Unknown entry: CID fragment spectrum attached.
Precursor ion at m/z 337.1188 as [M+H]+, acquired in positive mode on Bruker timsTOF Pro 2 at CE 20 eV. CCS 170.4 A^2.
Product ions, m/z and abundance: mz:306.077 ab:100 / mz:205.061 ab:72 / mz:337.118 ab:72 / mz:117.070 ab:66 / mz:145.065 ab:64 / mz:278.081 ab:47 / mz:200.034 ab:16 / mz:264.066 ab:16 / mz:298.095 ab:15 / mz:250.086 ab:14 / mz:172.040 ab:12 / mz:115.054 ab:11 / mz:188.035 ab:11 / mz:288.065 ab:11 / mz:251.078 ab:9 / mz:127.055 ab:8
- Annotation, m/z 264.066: C16H10NO3+
- Determine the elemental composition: C19H16N2O4
- What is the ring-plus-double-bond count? 13
- What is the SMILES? C#CCOc1ccccc1CN(C)C(=O)c1ncoc1-c1ccco1
